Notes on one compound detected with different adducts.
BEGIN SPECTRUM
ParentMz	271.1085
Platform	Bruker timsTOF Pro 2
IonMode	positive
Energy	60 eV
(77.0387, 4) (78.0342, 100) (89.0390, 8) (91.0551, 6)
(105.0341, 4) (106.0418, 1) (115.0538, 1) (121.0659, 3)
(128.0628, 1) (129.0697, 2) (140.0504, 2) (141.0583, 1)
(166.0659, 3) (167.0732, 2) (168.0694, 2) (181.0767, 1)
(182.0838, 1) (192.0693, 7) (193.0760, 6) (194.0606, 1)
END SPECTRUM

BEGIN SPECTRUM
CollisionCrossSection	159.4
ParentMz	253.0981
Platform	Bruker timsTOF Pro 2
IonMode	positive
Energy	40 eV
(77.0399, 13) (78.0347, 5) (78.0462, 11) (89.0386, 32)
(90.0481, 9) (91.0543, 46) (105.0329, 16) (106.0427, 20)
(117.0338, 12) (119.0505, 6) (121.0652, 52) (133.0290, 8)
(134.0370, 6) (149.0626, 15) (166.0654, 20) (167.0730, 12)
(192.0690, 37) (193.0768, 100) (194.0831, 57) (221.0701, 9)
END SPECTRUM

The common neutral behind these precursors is 270.1012 from 271.1085 as [M+H]+; 270.1014 from 253.0981 as [M+H-H2O]+.
Molecular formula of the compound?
C15H14N2O3
Annotate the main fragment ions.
from the [M+H]+ precursor, 193.0760 C13H9N2+; 192.0693 C13H8N2+; 91.0551 C7H7+; 89.0390 C7H5+; 78.0342 C5H4N+
Proposed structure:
COC(=O)c1ccc(C)c(NC(=O)c2ccccn2)c1
Identify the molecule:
methyl 4-methyl-3-(pyridine-2-amido)benzoate
